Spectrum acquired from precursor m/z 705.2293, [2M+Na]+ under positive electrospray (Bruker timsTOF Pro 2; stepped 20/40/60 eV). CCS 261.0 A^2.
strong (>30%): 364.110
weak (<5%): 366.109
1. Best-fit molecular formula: C18H19N3O2S
